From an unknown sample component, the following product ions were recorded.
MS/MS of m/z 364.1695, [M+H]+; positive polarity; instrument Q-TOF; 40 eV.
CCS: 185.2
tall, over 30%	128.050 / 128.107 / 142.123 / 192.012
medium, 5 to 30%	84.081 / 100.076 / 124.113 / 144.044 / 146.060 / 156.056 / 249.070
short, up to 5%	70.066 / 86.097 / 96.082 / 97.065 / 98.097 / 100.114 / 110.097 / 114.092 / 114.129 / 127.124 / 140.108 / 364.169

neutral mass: 363.1617
formula: C18H25N3O3S
rdbe: 8
groups: tertiary amine; sulfonamide; benzene ring; pyridine; morpholine
smiles: CC1CN(CCN(C)S(=O)(=O)c2cccc3cnccc23)CC(C)O1
